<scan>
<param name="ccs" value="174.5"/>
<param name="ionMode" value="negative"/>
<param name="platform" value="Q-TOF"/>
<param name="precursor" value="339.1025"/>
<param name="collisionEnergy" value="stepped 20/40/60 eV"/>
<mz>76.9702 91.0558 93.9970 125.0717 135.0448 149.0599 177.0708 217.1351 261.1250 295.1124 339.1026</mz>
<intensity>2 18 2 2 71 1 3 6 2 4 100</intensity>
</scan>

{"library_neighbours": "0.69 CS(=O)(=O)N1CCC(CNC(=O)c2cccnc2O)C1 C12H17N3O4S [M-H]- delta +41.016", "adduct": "[M-H]-", "formula": "C15H20N2O5S", "precursor_ion": "C15H19N2O5S-", "neutral_losses": "CO2 (carbon dioxide) to 295.1124", "smiles": "CS(=O)(=O)N1CCCC1CNC(=O)Cc1ccc(C(=O)O)cc1"}
